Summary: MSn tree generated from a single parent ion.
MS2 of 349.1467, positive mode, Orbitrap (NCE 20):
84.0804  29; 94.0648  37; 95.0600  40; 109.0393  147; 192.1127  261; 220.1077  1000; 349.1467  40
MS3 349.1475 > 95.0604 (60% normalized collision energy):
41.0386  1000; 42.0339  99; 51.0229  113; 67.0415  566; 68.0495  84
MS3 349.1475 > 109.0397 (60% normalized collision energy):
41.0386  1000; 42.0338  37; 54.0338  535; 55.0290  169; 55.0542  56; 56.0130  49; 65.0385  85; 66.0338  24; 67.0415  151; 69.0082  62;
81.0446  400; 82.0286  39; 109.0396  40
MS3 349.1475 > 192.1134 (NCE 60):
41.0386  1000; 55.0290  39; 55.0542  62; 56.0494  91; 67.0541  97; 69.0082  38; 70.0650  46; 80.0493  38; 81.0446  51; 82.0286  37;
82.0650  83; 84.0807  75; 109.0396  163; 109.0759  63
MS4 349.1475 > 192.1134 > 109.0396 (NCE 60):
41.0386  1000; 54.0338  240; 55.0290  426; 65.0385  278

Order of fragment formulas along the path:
C17H19F2N4O2+ -(C12H12F2N2O2)-> C5H7N2+
C17H19F2N4O2+ -(C12H14F2N2O)-> C5H5N2O+
C17H19F2N4O2+ -(C7H5F2NO)-> C10H14N3O+ -(C5H9N)-> C5H5N2O+
1. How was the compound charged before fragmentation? [M+H]+
2. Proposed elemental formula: C17H18F2N4O2
3. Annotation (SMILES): O=C(Nc1cc(F)ccc1F)N1CCCC(c2nc(C3CC3)no2)C1
